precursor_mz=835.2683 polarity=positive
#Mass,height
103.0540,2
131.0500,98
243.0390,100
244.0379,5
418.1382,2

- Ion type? [2M+H]+
- Elemental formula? C21H18F3N3O3
- Which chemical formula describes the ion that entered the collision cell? C42H37F6N6O6+
- Degrees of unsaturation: 13
- What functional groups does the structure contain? amide, benzene ring, furan, imidazole, trifluoromethyl
- Inferred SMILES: CCN(Cc1cc2ccccc2o1)C(=O)c1ccc2[nH]c(=O)n(CC(F)(F)F)c2c1
- MS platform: Bruker timsTOF Pro 2
- Collision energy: 60 eV
- Collision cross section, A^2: 268.0
